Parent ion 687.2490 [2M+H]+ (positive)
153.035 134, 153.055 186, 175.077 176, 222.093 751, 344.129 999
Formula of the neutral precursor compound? C19H18FNO4
Unsaturation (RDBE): 11
Proposed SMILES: O=C(c1ccc(CO)c(F)c1)N1CCCC1c1ccc2c(c1)OCO2
MS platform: Bruker timsTOF Pro 2
Which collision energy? 40 eV
CCS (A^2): 243.9
